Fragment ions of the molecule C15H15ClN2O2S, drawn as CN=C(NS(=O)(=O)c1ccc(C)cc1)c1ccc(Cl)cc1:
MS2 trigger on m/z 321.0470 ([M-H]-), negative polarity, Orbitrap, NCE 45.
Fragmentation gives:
TALL: m/z 120.0812 [C8H10N-]
MEDIUM: m/z 155.0164	63.9619 [O2S-]
SHORT: m/z 118.0656 [C8H8N-]	91.0547 [C7H7-]
